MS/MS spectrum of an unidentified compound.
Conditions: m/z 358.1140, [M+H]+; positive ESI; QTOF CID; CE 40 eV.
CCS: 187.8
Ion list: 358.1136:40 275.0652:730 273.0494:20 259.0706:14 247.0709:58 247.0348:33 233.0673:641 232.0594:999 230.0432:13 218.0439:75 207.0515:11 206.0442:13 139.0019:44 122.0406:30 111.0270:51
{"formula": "C17H16FN5OS", "smiles": "Cc1n[nH]nc1C(=O)NC1CCCc2nc(-c3ccc(F)cc3)sc21"}
